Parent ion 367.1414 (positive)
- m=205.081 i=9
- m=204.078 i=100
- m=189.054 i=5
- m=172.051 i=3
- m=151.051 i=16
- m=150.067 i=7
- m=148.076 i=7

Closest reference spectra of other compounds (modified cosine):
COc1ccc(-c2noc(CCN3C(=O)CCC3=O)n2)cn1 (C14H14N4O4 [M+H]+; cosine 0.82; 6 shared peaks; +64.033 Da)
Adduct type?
[M+H]+
Write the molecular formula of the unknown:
C19H18N4O4
Assign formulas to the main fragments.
204.078 C10H10N3O2+, 151.051 C7H7N2O2+, 148.076 C9H10NO+
Annotated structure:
COc1ccc(-c2noc(CCN3C(=O)C(C)Oc4ccccc43)n2)cn1
Annotated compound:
4-{2-[3-(6-methoxypyridin-3-yl)-1,2,4-oxadiazol-5-yl]ethyl}-2-methyl-3,4-dihydro-2H-1,4-benzoxazin-3-one
MS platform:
Bruker timsTOF Pro 2
Energy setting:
40 eV
Collision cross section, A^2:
185.9
